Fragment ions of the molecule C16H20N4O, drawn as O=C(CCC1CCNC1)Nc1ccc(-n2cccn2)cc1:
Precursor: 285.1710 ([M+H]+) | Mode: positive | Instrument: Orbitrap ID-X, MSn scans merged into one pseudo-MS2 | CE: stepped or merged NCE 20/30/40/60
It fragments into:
Mass	Abund	Ion
82.065	100	C5H8N+
126.091	69	C7H12NO+
285.171	45	C16H21N4O+
160.087	36	C9H10N3+
65.039	11	C5H5+
67.042	7	C4H5N+
133.076	6
158.071	5	C9H8N3+
